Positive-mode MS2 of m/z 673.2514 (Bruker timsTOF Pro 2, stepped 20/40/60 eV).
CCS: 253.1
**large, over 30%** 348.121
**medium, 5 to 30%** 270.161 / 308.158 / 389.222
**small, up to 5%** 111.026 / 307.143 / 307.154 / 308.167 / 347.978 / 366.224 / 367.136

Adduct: [2M+Na]+
Neutral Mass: 325.1314
Formula: C19H19NO4
Fragments: 348.121 C19H19NNaO4+
